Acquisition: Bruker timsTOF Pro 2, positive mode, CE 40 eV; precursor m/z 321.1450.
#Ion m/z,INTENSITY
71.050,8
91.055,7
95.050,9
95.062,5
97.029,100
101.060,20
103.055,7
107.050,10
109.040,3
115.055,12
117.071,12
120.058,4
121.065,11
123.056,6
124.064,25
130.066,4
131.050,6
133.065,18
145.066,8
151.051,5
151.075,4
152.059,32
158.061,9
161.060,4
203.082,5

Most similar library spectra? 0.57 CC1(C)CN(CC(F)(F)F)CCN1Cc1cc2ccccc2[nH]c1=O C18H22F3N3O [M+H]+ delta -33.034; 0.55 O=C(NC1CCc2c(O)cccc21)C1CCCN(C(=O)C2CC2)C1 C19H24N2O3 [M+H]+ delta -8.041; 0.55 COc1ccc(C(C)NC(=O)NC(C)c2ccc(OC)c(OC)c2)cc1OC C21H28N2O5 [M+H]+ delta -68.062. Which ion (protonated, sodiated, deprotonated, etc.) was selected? [M+H]+. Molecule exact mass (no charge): 320.1372. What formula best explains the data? C16H20N2O5. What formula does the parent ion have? C16H21N2O5+. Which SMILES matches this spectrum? COC1(c2nnc(COc3ccc(CCO)cc3)o2)CCOC1.
